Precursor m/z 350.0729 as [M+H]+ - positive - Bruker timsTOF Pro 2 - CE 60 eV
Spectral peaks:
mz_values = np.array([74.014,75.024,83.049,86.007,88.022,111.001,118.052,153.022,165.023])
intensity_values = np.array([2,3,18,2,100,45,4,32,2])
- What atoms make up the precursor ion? C16H17ClN3O2S+
- Molecular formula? C16H16ClN3O2S
- Which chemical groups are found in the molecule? amide; thioether; benzene ring; aryl chloride
- Which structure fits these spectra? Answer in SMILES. O=C(C1CCC1)N1CSCC1c1nc(-c2cccc(Cl)c2)no1
